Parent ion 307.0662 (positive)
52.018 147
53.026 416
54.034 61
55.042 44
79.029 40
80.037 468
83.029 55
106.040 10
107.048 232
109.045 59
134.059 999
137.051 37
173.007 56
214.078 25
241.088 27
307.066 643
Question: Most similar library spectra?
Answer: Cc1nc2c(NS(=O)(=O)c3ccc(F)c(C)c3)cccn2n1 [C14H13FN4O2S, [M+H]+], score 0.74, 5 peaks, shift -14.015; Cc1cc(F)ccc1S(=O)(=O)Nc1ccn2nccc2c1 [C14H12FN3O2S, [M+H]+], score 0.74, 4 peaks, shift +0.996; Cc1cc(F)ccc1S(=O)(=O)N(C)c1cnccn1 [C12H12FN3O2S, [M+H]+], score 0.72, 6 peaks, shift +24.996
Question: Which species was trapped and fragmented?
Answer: [M+H]+
Question: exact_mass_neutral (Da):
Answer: 306.0587
Question: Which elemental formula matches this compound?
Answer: C13H11FN4O2S
Question: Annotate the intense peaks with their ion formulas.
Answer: 173.007 C7H6FO2S+, 134.059 C6H6N4+, 109.045 C7H6F+
Question: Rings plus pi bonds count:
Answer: 10
Question: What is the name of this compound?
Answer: 4-FLUORO-3-METHYL-N-{[1,2,4]TRIAZOLO[4,3-A]PYRIDIN-8-YL}BENZENE-1-SULFONAMIDE
Question: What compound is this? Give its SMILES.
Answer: Cc1cc(S(=O)(=O)Nc2cccn3cnnc23)ccc1F
Question: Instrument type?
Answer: Orbitrap ID-X, MSn scans merged into one pseudo-MS2
Question: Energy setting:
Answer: NCE 20/30/40/60 merged
